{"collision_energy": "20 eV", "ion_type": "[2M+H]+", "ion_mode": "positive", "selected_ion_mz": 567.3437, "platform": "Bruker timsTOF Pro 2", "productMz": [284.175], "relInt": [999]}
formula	C17H21N3O
fragments	284.175 C17H22N3O+
rdbe	9
